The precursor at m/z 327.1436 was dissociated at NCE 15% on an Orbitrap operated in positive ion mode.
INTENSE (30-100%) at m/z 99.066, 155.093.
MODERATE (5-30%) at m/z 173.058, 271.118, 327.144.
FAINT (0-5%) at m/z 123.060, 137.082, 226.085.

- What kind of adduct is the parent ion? [M+H]+
- Neutral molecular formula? C15H17F3N4O
- Proposed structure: CCC(=O)NCc1cn(C(C)c2ccc(C(F)(F)F)cc2)nn1
